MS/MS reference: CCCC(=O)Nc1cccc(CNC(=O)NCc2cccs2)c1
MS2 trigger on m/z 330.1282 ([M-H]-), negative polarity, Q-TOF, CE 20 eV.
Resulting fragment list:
peak_list <- data.frame(mz = c(112.023, 119.061, 147.056, 154.019, 191.119, 217.099, 246.125, 260.088, 330.130),
  intensity = c(7, 2, 5, 3, 34, 68, 9, 14, 100))
